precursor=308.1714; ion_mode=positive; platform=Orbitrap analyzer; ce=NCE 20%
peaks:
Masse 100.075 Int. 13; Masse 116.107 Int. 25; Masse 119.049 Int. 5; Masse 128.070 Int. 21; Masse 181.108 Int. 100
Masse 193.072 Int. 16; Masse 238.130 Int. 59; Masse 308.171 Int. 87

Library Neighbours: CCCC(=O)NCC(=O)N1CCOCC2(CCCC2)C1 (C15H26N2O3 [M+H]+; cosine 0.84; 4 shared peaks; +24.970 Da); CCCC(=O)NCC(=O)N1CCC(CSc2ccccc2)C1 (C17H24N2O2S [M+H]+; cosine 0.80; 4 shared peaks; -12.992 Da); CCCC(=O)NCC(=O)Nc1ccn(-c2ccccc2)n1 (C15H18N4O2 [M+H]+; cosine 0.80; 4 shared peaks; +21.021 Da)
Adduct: [M+H]+
Candidate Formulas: C14H21N5O3 (-1.0 ppm), C9H22ClN9O (+1.8 ppm), C9H21F4N5O2 (+3.2 ppm), C14H24ClF2N3 (+4.7 ppm); 8 CHNOPSFCl formulas within 5 ppm
Formula: C14H21N5O3
Rdbe: 7
Smiles: CCCC(=O)NCC(=O)Nc1cnc(N2CCOCC2)nc1
